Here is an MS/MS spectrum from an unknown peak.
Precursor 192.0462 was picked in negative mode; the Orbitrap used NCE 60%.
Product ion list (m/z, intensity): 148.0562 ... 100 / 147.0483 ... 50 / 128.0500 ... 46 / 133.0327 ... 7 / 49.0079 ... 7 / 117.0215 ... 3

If [M-H]- is correct, the neutral compound is 192.0462 + 1.0073 = 193.0535 Da.
At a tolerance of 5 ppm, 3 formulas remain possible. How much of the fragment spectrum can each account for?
C5H9ClFN5 +2.2 ppm, 25%
C10H8FNO2 -2.2 ppm, 100%
C13H7NO +3.7 ppm, 26%
The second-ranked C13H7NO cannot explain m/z 148.0562, whereas C10H8FNO2 assigns it as C9H7FN-.
Fragment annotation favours C10H8FNO2, with a -2.2 ppm error and RDBE of 7.
Diagnostic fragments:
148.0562 C9H7FN-, loss of carbon dioxide (CO2)
147.0483 C9H6FN-, loss of CHO2
133.0327 C8H4FN-, loss of C2H3O2
128.0500 C9H6N-, loss of CHFO2
Fragment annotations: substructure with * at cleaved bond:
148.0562 *c1cc2c(C)cc(F)cc2[nH]1
147.0483 *c1cc2c(C)cc(F)cc2[nH]1
133.0327 *c1cc2c(*)cc(F)cc2[nH]1
128.0500 *c1cc(C)c2cc(*)[nH]c2c1
The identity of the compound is Cc1cc(F)cc2[nH]c(C(=O)O)cc12, formula C10H8FNO2.
